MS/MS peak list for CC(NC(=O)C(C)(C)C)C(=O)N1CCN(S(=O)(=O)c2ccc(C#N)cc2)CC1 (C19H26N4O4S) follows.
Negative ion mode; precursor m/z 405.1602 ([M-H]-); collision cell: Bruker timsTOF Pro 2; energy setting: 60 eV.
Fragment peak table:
TALL [over 30%]: [117.0457 / 154.0899]
MEDIUM [5 to 30%]: [100.0776 [C5H10NO-] / 102.0347 [C7H4N-] / 117.0522 / 118.0296 / 165.9941 / 197.1290 [C10H17N2O2-]]
